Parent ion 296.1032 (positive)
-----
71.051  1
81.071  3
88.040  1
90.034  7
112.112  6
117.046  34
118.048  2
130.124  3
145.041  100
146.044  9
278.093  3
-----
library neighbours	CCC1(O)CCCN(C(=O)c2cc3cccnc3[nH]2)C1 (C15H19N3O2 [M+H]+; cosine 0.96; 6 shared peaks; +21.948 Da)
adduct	[M+H]+
candidate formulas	C16H13N3O3 (+0.8 ppm), C10H18ClF4NO2 (-1.0 ppm), C14H15F2N3S (+1.5 ppm), C12H17F3NO2P (+3.5 ppm); 36 CHNOPSFCl formulas within 10 ppm
formula	C16H13N3O3
precursor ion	C16H14N3O3+
rdbe	12
smiles	COC(=O)c1ccc(NC(=O)c2cn3ccccc3n2)cc1
instrument	Bruker timsTOF Pro 2
collision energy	40 eV
ccs	171.2
